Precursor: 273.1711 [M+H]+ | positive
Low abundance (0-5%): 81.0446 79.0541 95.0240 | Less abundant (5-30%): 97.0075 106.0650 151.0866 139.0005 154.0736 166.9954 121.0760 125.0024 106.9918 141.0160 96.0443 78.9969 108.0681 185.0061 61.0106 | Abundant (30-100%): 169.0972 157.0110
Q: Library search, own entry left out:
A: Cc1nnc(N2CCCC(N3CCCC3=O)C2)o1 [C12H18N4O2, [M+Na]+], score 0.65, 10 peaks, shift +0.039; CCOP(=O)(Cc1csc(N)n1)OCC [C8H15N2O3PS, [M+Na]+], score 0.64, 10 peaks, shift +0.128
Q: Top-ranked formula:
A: C15H20N4O
Q: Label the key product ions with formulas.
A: 151.0866 C8H11N2O+, 121.0760 C7H9N2+, 108.0681 C6H8N2+, 106.0650 C7H8N+, 81.0446 C4H5N2+
Q: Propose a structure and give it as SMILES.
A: CCc1cccnc1NC(=O)c1cc(C(C)C)n(C)n1
Q: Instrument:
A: Orbitrap ID-X
Q: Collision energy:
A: 60% (normalized)
